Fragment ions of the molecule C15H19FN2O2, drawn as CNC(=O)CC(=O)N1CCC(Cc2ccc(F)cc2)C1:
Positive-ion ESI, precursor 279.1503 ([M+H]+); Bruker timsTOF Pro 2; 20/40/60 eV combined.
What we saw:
strong (>30%): 109.045 [C7H6F+] 206.098 [C12H13FNO+] 279.151 [C15H20FN2O2+] 163.093 [C11H12F+]
medium (5-30%): 135.061 [C9H8F+] 261.140 [C15H18FN2O+] 248.109 [C14H15FNO2+] 180.119 [C11H15FN+]
